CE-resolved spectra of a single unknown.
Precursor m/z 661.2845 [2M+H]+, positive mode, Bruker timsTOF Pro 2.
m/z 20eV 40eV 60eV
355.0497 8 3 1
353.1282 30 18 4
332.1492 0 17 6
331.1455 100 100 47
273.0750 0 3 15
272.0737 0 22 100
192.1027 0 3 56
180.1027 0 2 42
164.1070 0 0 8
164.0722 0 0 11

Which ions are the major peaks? 331.1455 C18H20FN2O3+. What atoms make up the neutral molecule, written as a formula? C18H19FN2O3. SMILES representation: CCN(C)C(=O)c1cccc(OCC(=O)Nc2cccc(F)c2)c1.
